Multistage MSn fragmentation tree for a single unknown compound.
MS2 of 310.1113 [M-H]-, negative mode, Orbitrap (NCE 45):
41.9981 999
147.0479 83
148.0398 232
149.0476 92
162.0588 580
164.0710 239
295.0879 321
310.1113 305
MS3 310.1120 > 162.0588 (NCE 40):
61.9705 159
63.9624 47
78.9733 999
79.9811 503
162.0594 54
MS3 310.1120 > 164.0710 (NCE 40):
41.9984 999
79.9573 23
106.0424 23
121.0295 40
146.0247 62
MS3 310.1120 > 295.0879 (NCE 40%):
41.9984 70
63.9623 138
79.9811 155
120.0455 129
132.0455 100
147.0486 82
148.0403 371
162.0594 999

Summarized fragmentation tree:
C15H20NO4S- -(C9H8O2)-> C6H12NO2S-
C15H20NO4S- -(C6H10O2S)-> C9H10NO2-
C15H20NO4S- -(CH3)-> C14H17NO4S-
Based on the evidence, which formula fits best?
C15H21NO4S
2D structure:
COc1ccc(C(=O)NS(=O)(=O)C2CCCCC2)c(C)c1
